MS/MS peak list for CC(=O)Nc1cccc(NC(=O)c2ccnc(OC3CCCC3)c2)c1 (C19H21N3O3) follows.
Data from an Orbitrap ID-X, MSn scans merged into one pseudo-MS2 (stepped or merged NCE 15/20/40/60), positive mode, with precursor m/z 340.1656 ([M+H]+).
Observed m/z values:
big peaks (>30%)	272.1031 230.0924
mid-size peaks (5-30%)	110.0598 122.0234 94.0286 92.0493 185.0708 212.0818
